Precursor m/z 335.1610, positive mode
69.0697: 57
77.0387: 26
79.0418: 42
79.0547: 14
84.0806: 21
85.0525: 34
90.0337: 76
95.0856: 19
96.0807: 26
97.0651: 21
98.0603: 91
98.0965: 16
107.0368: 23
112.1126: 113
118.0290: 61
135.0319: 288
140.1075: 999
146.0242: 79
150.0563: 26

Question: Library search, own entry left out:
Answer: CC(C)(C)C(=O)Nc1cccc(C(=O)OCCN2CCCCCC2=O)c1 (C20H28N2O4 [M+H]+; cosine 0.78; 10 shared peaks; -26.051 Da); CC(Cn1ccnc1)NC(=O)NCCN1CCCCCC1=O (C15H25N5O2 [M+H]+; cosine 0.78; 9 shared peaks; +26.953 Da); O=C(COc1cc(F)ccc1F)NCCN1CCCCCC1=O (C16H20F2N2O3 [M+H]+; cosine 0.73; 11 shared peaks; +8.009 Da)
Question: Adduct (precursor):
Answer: [M+H]+
Question: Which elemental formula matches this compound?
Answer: C17H22N2O5
Question: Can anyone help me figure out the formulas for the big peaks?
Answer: 146.0242 C8H4NO2+; 140.1075 C8H14NO+; 135.0319 C7H5NO2+; 118.0290 C7H4NO+; 112.1126 C7H14N+; 98.0603 C5H8NO+; 90.0337 C6H4N+; 69.0697 C5H9+
Question: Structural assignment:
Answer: COC(=O)Nc1cccc(C(=O)OCCN2CCCCCC2=O)c1
Question: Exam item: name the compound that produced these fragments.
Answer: 2-(2-oxoazepan-1-yl)ethyl 3-[(methoxycarbonyl)amino]benzoate
Question: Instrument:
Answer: Bruker timsTOF Pro 2
Question: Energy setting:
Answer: 60 eV
Question: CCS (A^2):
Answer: 171.1
